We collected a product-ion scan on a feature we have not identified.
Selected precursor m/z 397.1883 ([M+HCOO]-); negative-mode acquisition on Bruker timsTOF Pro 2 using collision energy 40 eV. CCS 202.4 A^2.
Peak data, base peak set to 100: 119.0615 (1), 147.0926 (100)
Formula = C20H24N4O2
Smiles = O=C(Nc1cnc2c(c1)CCCC2)NC1CCCOC1c1ccncc1
